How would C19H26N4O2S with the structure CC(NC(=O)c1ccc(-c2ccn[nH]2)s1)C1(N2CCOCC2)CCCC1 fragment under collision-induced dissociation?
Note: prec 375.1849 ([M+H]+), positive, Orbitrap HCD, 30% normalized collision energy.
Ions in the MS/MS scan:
177.0119 100
194.0383 63
288.1169 33
88.0756 15
95.0855 9
217.0970 3
198.0666 2
